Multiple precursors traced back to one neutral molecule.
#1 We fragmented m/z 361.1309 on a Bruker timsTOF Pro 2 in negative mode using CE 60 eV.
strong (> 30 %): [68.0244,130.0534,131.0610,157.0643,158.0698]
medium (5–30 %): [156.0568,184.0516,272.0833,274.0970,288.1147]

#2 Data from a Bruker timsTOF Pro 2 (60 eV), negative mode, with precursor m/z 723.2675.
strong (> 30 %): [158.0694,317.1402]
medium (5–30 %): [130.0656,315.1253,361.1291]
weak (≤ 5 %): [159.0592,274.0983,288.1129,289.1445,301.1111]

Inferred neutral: 362.1382 from 361.1309 as [M-H]-; 362.1374 from 723.2675 as [2M-H]-
formula: C20H18N4O3
fragments: from the [2M-H]- precursor, 361.1291 C20H17N4O3-; 317.1402 C19H17N4O-; 315.1253 C19H15N4O-; 301.1111 C18H13N4O-; 130.0656 C9H8N-
smiles: Cc1cc(-n2cncn2)ccc1C(=O)N1Cc2ccccc2CC1C(=O)O
